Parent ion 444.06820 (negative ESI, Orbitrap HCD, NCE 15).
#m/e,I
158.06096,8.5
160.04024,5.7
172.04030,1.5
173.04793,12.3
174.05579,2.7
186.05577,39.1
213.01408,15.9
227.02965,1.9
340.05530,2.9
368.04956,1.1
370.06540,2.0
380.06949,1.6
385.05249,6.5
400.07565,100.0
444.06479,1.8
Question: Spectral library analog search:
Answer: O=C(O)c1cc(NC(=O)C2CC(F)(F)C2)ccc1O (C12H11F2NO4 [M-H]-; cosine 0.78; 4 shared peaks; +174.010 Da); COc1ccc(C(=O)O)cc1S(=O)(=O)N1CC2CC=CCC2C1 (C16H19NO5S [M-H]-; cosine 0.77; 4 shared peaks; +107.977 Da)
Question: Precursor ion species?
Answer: [M-H]-
Question: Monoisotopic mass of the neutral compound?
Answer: 445.0749
Question: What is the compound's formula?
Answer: C20H13F6NO4
Question: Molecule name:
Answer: PROTAC ERRalpha ligand 2
Question: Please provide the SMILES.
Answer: COc1cc(C=C(C#N)C(=O)O)ccc1OCc1ccc(C(F)(F)F)cc1C(F)(F)F
